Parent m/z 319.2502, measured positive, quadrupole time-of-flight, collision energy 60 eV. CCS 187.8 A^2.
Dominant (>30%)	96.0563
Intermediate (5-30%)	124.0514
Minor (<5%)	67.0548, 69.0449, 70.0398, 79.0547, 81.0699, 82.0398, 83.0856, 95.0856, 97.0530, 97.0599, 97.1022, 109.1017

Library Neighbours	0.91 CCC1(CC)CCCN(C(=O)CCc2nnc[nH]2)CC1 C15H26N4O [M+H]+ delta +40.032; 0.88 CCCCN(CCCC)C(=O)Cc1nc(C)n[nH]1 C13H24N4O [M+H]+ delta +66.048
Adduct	[M+H]+
Candidate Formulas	C17H35ClN2O (-2.7 ppm), C18H30N4O (+3.0 ppm), C11H27FN10 (+7.9 ppm); 8 CHNOPSFCl formulas within 10 ppm
Formula	C18H30N4O
Fragments	124.0514 C5H6N3O+; 96.0563 C4H6N3+; 83.0856 C6H11+; 81.0699 C6H9+
Smiles	O=C(CCc1nnc[nH]1)NCC1(C2CCCCC2)CCCCC1
Name	N-({[1,1'-bi(cyclohexane)]-1-yl}methyl)-3-(4H-1,2,4-triazol-3-yl)propanamide
